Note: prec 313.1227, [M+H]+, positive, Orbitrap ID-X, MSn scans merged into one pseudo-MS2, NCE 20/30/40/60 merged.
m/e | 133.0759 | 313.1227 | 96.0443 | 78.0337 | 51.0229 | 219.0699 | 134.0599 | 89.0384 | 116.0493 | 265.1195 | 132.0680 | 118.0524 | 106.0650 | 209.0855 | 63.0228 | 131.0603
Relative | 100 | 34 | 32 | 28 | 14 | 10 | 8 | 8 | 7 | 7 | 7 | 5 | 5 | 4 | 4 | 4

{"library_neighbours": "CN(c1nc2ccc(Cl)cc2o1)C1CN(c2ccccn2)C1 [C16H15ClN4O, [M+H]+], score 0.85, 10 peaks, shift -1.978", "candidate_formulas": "C11H21FN2O5S (-0.3 ppm), C15H16N6S (-0.9 ppm), C11H19ClF2N4O2 (-3.3 ppm), C12H17FN6OS (-4.6 ppm); 26 CHNOPSFCl formulas within 5 ppm", "formula": "C15H16N6S", "smiles": "S(C)c1ncc(C#N)c(N(C)C2CN(c3ccccn3)C2)n1"}
